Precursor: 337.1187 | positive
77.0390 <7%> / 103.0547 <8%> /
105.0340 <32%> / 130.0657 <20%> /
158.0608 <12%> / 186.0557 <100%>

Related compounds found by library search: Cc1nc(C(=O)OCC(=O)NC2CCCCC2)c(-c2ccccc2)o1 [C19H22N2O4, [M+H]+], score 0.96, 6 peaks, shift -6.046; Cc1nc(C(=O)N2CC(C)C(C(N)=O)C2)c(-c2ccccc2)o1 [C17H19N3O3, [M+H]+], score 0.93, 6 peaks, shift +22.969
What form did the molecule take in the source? [M+H]+
Formulas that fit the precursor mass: C19H16N2O4 (+1.2 ppm), C20H12N6 (-2.7 ppm), C13H17N6O3P (+4.3 ppm), C12H21N2O7P (+8.3 ppm); 81 CHNOPSFCl formulas within 10 ppm
Which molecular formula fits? C19H16N2O4
Functional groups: ester; amide; benzene ring
Top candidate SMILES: Cc1nc(C(=O)OCC(=O)Nc2ccccc2)c(-c2ccccc2)o1
Which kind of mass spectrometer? Bruker timsTOF Pro 2
Which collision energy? 20/40/60 eV combined
Collision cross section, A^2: 181.3
